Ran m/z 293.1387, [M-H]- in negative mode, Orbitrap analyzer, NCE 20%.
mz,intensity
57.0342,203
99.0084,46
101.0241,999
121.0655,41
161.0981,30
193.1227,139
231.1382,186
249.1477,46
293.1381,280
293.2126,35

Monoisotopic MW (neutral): 294.1467. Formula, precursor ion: C16H21O5-. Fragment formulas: 249.1477 C15H21O3-; 231.1382 C15H19O2-; 193.1227 C12H17O2-; 121.0655 C8H9O-; 101.0241 C4H5O3-; 99.0084 C4H3O3-; 57.0342 C3H5O-. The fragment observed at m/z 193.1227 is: C12H17O2-. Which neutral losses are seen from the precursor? CO2 (carbon dioxide) to 249.1477. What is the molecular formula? C16H22O5. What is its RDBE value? 6. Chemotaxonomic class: Fatty acids and conjugates. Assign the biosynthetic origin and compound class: Fatty acids / Eicosanoids. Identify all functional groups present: carboxylic acid, ketone, alcohol. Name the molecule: (E)-4-hydroxy-4-[4-oxo-2-[(E)-6-oxohept-1-enyl]cyclopentyl]but-2-enoic acid. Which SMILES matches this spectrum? O=C1CC(C=CCCCC(C)=O)C(C(O)C=CC(=O)O)C1.
